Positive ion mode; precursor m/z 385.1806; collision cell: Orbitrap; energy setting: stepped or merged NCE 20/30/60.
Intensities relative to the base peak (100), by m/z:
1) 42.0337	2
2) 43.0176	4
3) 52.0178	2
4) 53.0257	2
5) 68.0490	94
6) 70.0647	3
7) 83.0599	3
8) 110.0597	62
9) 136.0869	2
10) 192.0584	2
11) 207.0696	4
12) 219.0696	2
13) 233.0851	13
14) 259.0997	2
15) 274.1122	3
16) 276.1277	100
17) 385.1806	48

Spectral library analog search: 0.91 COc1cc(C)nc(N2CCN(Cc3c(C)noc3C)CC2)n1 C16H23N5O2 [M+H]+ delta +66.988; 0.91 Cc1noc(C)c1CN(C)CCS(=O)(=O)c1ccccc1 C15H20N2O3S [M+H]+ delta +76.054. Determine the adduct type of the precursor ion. [M+H]+. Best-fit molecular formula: C19H24N6OS. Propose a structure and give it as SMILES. Cc1nc(C)c(-c2ccc(N3CCN(Cc4c(C)noc4C)CC3)nn2)s1.
